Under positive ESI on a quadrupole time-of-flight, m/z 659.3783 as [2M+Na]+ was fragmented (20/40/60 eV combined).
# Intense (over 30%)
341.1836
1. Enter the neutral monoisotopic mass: 318.1943
2. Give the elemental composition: C18H26N2O3
